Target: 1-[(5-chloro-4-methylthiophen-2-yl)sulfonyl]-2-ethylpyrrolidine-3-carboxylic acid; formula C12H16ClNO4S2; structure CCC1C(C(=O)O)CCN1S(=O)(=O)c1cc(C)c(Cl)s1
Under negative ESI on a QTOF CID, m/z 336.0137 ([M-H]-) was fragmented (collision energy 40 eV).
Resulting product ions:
130.9731,999 / 194.9349,510 / 292.0257,165 / 209.9446,135 / 97.0115,95 / 173.9692,63 /
256.0472,51 / 160.9736,41
CCS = 176.3
